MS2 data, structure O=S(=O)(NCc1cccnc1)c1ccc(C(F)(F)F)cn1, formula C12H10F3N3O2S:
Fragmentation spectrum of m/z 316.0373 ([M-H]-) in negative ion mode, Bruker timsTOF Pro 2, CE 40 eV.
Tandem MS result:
# 30-100%
78.0356; 146.0223 [C6H3F3N-]; 162.0170; 173.0338; 192.0569; 212.0635; 232.0695; 252.0758
# 5-30%
108.0248 [C6H3FN-]; 126.0159 [C6H2F2N-]; 153.0261; 159.0181; 165.0452; 185.0520; 205.0576; 223.0498
